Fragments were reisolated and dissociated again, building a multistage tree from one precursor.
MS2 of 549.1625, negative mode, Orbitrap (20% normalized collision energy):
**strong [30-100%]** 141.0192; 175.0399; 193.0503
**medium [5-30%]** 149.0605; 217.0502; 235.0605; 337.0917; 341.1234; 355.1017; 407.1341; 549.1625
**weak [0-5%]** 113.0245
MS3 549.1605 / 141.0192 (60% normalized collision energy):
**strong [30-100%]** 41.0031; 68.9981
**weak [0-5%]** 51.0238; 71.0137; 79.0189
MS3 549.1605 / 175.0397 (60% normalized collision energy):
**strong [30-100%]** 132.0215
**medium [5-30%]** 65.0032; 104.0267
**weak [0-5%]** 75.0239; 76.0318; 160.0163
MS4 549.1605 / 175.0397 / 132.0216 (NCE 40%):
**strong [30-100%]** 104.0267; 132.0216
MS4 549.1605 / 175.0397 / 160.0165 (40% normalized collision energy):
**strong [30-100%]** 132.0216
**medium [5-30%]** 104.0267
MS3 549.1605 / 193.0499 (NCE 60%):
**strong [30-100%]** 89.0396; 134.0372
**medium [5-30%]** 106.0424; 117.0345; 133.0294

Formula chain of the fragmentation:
C26H29O13-, minus C20H24O9 gives C6H5O4-
C26H29O13-, minus C16H22O10 gives C10H7O3-, minus C2H3O gives C8H4O2-
C26H29O13-, minus C16H22O10 gives C10H7O3-, minus CH3 gives C9H4O3-
C26H29O13-, minus C16H20O9 gives C10H9O4-
1. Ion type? [M-H]-
2. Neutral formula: C26H30O13
3. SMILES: C=CC1C(OC2OC(CO)C(O)C(OC(=O)C=Cc3ccc(O)c(OC)c3)C2O)OC=C2C(=O)OCCC21O
